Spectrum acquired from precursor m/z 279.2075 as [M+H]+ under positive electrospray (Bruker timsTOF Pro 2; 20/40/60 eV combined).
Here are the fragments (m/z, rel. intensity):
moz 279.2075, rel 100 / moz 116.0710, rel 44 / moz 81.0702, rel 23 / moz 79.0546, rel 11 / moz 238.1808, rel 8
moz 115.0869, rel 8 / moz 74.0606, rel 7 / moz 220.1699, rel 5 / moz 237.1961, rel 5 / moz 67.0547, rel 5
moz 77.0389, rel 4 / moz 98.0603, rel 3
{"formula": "C16H26N2O2", "smiles": "CC(=O)N1CC(NC(=O)CC(C2CCC2)C2CCC2)C1", "name": "N-(1-acetylazetidin-3-yl)-3,3-dicyclobutylpropanamide"}
